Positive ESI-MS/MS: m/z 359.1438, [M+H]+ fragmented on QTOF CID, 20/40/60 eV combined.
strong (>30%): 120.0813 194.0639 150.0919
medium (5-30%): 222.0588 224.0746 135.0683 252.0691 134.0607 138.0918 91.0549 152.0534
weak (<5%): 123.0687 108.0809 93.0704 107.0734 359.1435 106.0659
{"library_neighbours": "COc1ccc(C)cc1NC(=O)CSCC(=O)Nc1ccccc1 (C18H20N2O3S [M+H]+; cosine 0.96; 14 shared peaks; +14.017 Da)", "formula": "C19H22N2O3S", "fragments": "194.0639 C10H12NOS+, 150.0919 C9H12NO+, 120.0813 C8H10N+", "smiles": "COc1ccc(C)cc1NC(=O)CSCC(=O)Nc1ccc(C)cc1"}
